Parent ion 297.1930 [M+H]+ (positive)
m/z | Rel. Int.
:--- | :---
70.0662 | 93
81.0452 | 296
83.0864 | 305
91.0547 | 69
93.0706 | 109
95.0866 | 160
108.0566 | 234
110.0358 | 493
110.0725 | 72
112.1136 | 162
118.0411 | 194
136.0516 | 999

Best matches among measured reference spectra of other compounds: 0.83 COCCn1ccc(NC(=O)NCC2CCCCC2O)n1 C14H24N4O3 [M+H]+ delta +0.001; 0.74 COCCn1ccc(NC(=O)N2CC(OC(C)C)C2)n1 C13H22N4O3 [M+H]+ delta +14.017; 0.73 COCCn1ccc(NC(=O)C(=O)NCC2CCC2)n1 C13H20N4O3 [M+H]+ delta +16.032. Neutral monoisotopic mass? 296.1848. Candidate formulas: C11H25FN4O4 (-0.9 ppm), C14H24N4O3 (+3.0 ppm), C11H28N4O3S (-8.4 ppm); 13 CHNOPSFCl formulas within 10 ppm. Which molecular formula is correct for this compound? C14H24N4O3. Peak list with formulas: 136.0516 C6H6N3O+, 118.0411 C6H4N3+, 112.1136 C7H14N+, 110.0358 C4H4N3O+, 108.0566 C5H6N3+, 95.0866 C7H11+, 83.0864 C6H11+, 81.0452 C4H5N2+. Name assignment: 4-hydroxy-N-[1-(2-methoxyethyl)-1H-pyrazol-3-yl]-4-methylazepane-1-carboxamide. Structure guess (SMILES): COCCn1ccc(NC(=O)N2CCCC(C)(O)CC2)n1. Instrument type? Bruker timsTOF Pro 2. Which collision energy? 60 eV. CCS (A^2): 171.9.
